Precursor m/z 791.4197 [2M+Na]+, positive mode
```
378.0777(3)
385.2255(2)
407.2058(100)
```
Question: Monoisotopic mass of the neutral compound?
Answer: 384.2161
Question: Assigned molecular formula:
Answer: C21H28N4O3
Question: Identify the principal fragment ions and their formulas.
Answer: 407.2058 C21H28N4NaO3+
Question: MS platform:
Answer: Bruker timsTOF Pro 2
Question: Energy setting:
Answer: 20/40/60 eV combined
Question: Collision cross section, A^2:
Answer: 267.3
